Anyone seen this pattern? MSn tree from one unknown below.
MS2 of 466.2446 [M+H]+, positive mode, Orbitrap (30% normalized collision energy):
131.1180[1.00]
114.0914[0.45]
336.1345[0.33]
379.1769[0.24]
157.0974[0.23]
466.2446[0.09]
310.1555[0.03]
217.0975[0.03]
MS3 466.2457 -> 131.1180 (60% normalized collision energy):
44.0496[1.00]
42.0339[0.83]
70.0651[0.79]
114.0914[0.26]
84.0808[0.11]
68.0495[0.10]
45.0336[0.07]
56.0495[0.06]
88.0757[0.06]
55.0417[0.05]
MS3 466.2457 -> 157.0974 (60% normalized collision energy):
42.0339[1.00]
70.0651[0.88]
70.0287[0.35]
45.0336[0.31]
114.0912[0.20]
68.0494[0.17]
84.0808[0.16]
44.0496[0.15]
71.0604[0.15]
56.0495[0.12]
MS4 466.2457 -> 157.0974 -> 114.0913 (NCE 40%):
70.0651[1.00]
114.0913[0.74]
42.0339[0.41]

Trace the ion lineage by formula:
C25H32N5O4+ -(C19H17N3O3)-> C6H15N2O+
C25H32N5O4+ -(C18H19N3O2)-> C7H13N2O2+ -(CHNO)-> C6H12NO+
{"formula": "C25H31N5O4", "smiles": "O=C(NCCN1CCOCC1)Nc1ccc(C(=O)C=Cc2cccc(N3CCOCC3)n2)cc1"}
